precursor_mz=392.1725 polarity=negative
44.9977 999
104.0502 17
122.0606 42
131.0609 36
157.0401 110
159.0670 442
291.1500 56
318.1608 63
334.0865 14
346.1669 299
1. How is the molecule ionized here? [M+HCOO]-
2. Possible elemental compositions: C12H22F5N5O (-0.4 ppm), C20H21N5O (-0.9 ppm), C11H27ClFN5O4 (+2.1 ppm), C15H21F4N5 (+2.8 ppm), C17H27F2NO2S (+3.6 ppm); 19 CHNOPSFCl formulas within 5 ppm
3. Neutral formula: C20H21N5O
4. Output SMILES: CC1(c2ccccc2)CC(NC(=O)Cc2ccc(-n3cnnn3)cc2)C1
5. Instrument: Orbitrap ID-X
6. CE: 20% (normalized)
